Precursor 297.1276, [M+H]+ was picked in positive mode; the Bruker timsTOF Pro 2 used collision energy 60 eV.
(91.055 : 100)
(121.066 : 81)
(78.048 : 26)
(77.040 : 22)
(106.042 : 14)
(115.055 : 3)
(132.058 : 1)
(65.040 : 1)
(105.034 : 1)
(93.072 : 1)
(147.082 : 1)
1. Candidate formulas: C9H15F3N6O2 (-1.8 ppm), C14H20N2O3S (+2.9 ppm), C12H22F2N2S2 (+3.6 ppm); 32 CHNOPSFCl formulas within 10 ppm
2. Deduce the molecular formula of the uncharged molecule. C14H20N2O3S
3. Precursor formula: C14H21N2O3S+
4. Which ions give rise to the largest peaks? 121.066 C8H9O+; 106.042 C7H6O+; 91.055 C7H7+; 78.048 C6H6+; 77.040 C6H5+
5. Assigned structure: CCNC(=O)NC(=O)C(C)SCc1cccc(OC)c1
6. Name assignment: 3-ethyl-1-(2-{[(3-methoxyphenyl)methyl]sulfanyl}propanoyl)urea
